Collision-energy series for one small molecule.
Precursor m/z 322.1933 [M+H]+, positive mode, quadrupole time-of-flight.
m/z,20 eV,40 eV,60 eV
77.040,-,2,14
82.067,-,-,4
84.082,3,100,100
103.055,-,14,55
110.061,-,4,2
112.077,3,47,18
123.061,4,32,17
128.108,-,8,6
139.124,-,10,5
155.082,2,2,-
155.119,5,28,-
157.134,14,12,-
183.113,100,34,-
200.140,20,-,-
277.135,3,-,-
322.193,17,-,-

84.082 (C5H10N+) becomes the base peak at high energy, while 183.113 (C9H15N2O2+) holds that role at low energy.
Major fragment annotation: 200.140 C9H18N3O2+, 183.113 C9H15N2O2+, 157.134 C8H17N2O+, 155.119 C8H15N2O+, 123.061 C8H8F+, 112.077 C6H10NO+, 84.082 C5H10N+
Molecular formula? C17H24FN3O2
Report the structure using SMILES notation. CCNC(=O)C1CCCN(C(=O)NC(C)c2cccc(F)c2)C1
